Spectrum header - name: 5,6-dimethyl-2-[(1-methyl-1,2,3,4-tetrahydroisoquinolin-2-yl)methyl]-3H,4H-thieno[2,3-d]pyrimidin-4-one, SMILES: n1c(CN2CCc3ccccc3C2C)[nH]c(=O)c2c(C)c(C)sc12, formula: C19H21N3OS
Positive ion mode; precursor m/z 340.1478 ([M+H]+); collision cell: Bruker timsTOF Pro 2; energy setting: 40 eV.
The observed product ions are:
mass/charge      Height
    91.0550          44
   131.0864         275
   143.0861          21
   151.0329          25
   160.1129         603
   166.0328         348
   181.0435          24
   193.0437         999
   222.0701         119
   340.1482          20
CCS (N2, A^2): 183.7
